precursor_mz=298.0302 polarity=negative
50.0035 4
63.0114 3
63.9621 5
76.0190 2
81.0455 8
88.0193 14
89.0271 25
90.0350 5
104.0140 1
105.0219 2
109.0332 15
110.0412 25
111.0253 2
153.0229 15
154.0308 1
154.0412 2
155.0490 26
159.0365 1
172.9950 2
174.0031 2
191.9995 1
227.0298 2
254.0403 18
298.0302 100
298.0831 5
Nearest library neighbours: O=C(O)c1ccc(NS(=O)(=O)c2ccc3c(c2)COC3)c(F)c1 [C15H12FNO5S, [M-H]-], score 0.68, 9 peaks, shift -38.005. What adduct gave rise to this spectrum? [M-H]-. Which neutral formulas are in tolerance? C11H10FN3O4S (-0.4 ppm), C7H15ClN5O2PS (+0.7 ppm), C10H12ClF2NO5 (+0.9 ppm); 30 CHNOPSFCl formulas within 5 ppm. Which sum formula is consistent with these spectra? C11H10FN3O4S. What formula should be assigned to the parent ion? C11H9FN3O4S-. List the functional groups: carboxylic acid, aniline nitrogen, sulfonamide, benzene ring, pyrazole, aryl fluoride. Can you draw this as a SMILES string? C(=O)(O)c1ccc(NS(=O)(=O)c2cnn(C)c2)c(F)c1. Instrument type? Orbitrap ID-X, MSn scans merged into one pseudo-MS2. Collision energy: merged NCE 20/40/45/60.
